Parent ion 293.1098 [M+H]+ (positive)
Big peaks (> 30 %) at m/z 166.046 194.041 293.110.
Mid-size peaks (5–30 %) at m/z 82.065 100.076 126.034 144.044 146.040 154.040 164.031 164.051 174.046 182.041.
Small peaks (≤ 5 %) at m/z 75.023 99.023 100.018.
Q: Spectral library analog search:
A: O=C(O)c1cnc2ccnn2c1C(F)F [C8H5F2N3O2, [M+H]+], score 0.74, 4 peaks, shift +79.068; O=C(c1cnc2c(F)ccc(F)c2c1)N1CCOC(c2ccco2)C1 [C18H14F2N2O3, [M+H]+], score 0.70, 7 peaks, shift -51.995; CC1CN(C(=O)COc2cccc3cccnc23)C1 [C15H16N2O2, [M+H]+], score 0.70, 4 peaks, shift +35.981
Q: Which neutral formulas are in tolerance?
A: C15H14F2N2O2 (+0.6 ppm), C16H18FO2P (-1.1 ppm), C17H18ClFO (-1.7 ppm), C7H18F2N4O4S (+2.9 ppm); 19 CHNOPSFCl formulas within 5 ppm
Q: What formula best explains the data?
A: C15H14F2N2O2
Q: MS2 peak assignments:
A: 194.041 C10H6F2NO+, 166.046 C9H6F2N+, 146.040 C9H5FN+, 126.034 C9H4N+, 100.076 C5H10NO+
Q: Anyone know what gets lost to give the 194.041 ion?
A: C5H9NO
Q: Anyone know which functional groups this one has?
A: amide; alcohol; benzene ring; pyridine; piperidine; aryl fluoride
Q: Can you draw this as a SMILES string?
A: O=C(c1cnc2c(F)ccc(F)c2c1)N1CCCC(O)C1
Q: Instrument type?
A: Orbitrap ID-X, MSn scans merged into one pseudo-MS2
Q: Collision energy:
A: merged NCE 20/40/45/60
